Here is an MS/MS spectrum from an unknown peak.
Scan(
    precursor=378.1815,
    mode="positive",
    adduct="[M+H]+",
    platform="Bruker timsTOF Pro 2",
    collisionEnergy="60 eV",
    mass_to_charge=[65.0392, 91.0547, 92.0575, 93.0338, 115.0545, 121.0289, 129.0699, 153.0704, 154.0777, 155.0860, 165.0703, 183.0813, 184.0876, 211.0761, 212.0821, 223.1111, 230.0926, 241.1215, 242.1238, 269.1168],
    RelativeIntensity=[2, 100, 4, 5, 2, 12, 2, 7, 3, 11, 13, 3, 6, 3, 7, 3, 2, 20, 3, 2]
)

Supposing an [M+H]+ ion, M works out to 378.1815 - 1.0073 = 377.1742 Da.
Candidate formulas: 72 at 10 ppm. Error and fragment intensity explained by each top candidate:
C22H23N3O3 +0.7 ppm, 96%
C16H24N7O2P +3.5 ppm, 97%
C15H20FN9O2 +4.8 ppm, 97%
Fragment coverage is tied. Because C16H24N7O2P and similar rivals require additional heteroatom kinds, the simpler C22H23N3O3 is chosen (+0.7 ppm; RDBE 13).
MS2 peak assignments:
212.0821 C12H10N3O+, loss of C10H14O2
165.0703 C13H9+, loss of C9H15N3O3
155.0860 C12H11+, loss of C10H13N3O3
121.0289 C7H5O2+, loss of C15H19N3O
91.0547 C7H7+, loss of C15H17N3O3; benzyl/tropylium
Structural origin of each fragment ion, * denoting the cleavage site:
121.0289 *Oc1cccc(C(*)=O)c1
91.0547 *Cc1ccccc1
Our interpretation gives 3-(benzyloxy)-N-[5-(oxan-4-yl)-1H-pyrazol-3-yl]benzamide (C22H23N3O3): O=C(Nc1cc(C2CCOCC2)[nH]n1)c1cccc(OCc2ccccc2)c1
